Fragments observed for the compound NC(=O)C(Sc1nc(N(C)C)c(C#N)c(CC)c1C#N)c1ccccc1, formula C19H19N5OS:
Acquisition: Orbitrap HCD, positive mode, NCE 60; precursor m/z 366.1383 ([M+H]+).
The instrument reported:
106.0650:999
121.0106:283
79.0541:219
134.0601:49
183.0671:40
288.1383:20
